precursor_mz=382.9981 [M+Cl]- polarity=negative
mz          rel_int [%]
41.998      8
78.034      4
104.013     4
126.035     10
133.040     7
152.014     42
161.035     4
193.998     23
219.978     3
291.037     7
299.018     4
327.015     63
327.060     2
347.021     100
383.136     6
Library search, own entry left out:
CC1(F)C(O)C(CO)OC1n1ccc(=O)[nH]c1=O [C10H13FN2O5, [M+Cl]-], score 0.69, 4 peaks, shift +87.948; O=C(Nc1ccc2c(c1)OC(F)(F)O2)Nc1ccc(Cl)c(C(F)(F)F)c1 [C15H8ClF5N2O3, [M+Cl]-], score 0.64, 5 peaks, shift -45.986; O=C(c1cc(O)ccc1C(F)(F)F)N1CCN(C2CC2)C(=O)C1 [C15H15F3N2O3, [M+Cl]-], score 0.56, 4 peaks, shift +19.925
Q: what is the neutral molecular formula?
C14H9ClF4N2O2
Predicted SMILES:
O=C(Nc1ccc(Cl)c(C(F)(F)F)c1)Nc1ccc(O)cc1F
Instrument:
Orbitrap ID-X
CE:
NCE 15/20/60 merged
